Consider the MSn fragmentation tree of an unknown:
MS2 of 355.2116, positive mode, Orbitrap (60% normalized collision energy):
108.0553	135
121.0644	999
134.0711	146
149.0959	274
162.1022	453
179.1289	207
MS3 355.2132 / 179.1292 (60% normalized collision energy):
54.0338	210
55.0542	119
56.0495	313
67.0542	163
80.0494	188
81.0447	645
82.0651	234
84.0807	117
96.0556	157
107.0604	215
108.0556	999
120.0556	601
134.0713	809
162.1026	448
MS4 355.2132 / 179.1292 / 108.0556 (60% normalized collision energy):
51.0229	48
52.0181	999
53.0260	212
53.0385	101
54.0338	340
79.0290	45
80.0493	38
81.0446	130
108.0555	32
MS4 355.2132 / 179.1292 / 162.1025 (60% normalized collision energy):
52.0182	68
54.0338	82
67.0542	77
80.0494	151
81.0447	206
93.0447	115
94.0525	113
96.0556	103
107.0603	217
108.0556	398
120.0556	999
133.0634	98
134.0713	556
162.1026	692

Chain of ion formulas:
C20H27N4O2+, minus C11H12O2 gives C9H15N4+, minus C4H9N gives C5H6N3+
C20H27N4O2+, minus C11H12O2 gives C9H15N4+, minus H3N gives C9H12N3+
1. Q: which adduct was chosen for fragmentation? [M+H]+
2. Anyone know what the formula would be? C20H26N4O2
3. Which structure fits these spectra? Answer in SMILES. n1cccc(N2CCCC(NC(=O)C(CC)c3ccc(OC)cc3)C2)n1
